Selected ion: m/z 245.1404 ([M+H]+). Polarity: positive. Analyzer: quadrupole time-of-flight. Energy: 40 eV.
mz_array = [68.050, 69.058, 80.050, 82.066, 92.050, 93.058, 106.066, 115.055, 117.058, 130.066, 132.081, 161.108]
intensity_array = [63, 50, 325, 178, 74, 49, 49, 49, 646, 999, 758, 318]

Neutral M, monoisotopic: 244.1324
Possible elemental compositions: C10H17FN4O2 (-1.8 ppm), C13H16N4O (+2.9 ppm), C11H21N2O2P (-3.9 ppm), C13H24S2 (+4.8 ppm); 9 CHNOPSFCl formulas within 10 ppm
Candidate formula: C13H16N4O
Neutral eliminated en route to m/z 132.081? C4H7N3O
Putative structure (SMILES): Cc1noc(CN2CCCC2c2cccnc2)n1
